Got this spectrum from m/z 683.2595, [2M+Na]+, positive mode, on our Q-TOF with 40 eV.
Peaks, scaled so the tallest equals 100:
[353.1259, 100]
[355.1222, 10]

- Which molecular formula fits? C13H22N4O4S
